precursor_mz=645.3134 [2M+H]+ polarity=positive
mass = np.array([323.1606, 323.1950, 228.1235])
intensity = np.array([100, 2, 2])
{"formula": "C16H22N2O5", "name": "3-[N-(oxan-4-yl)-3-(2-oxo-1,2-dihydropyridin-1-yl)propanamido]propanoic acid", "smiles": "O=C(O)CCN(C(=O)CCn1ccccc1=O)C1CCOCC1", "instrument": "Bruker timsTOF Pro 2", "collision_energy": "20 eV", "ccs": "243.1"}
